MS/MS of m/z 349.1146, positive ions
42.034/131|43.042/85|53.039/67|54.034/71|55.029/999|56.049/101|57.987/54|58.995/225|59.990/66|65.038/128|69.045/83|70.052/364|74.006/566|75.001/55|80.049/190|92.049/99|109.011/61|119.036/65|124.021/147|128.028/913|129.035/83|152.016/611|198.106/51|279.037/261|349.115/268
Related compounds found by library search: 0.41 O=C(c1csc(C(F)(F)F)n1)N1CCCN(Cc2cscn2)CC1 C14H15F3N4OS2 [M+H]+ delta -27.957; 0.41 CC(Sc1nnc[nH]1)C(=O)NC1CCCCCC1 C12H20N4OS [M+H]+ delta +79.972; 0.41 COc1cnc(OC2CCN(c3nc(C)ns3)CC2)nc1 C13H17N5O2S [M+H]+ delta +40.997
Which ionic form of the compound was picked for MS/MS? [M+H]+
Which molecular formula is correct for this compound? C16H20N4OS2
Note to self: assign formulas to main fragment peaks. 279.037 C11H11N4OS2+; 152.016 C7H6NOS+; 128.028 C4H6N3S+
Functional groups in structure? thioether; benzene ring; thiazole
Give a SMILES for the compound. c1ccc2c(c1)sc(=O)n2Cc1nnc(SCCC(C)C)n1C
Instrument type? Orbitrap ID-X, MSn scans merged into one pseudo-MS2
CE: stepped or merged NCE 20/40/45/60
